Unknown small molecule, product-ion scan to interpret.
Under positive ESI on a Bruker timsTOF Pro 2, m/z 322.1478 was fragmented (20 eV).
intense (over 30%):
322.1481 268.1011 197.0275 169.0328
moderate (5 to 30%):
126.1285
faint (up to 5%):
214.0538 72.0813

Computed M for [M+H]+: 322.1478 - 1.0073 = 321.1405
Accurate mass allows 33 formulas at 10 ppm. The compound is C17H23NO3S (+2.1 ppm, 7 rings plus double bonds).
Peak-by-peak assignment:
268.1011 C13H18NO3S+, loss of C4H6
214.0538 C9H12NO3S+, loss of C8H12
197.0275 C9H9O3S+, loss of C8H15N
169.0328 C8H9O2S+, loss of C9H15NO
126.1285 C8H16N+, loss of C9H8O3S
Match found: C17H23NO3S / CS(=O)(=O)c1ccccc1CC(=O)N(CC1CC1)C1CCC1
